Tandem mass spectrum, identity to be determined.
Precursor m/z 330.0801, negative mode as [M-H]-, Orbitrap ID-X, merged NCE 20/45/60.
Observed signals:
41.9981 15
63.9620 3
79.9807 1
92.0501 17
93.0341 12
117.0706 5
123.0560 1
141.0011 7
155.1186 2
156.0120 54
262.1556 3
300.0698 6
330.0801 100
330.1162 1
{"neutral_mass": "331.0878", "precursor_ion": "C17H16NO4S-", "fragments": "156.0120 C6H6NO2S-; 141.0011 C6H5O2S-; 41.9981 CNO-", "diagnostic_ions": "41.9981 = cyanate", "formula": "C17H17NO4S", "rdbe": "10", "groups": "amide, sulfonamide, benzene ring", "smiles": "c1cccc(S(=O)(=O)NC(=O)CC2OCCc3ccccc32)c1"}
